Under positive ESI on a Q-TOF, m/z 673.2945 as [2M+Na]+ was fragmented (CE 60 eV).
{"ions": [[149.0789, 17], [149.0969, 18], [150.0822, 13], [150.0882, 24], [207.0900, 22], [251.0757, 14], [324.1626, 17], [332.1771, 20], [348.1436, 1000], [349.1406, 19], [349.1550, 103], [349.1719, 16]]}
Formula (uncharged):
C17H19N5O2
Which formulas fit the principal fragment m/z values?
348.1436 C17H19N5NaO2+
Total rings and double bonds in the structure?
11
Write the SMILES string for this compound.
CCn1cnnc1CNC(=O)Cc1nc(-c2ccccc2)oc1C
Name:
N-[(4-ethyl-4H-1,2,4-triazol-3-yl)methyl]-2-(5-methyl-2-phenyl-1,3-oxazol-4-yl)acetamide
